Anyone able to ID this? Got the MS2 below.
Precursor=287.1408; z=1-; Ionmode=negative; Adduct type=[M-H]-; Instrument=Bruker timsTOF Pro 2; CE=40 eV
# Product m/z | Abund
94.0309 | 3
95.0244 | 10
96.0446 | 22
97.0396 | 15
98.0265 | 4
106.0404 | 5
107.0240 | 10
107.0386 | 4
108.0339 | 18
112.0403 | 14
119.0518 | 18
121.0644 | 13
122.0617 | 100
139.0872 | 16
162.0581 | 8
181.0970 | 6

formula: C16H20N2O3
name: 3-(4-hydroxyphenyl)-N-{[3-(propan-2-yl)-1,2-oxazol-5-yl]methyl}propanamide
smiles: O=C(CCc1ccc(O)cc1)NCc1cc(C(C)C)no1
